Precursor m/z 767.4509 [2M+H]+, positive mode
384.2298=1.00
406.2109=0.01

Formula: C22H29N3O3
Precursor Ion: C44H59N6O6+
Instrument: Bruker timsTOF Pro 2
Collision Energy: 20 eV
Ccs: 274.4
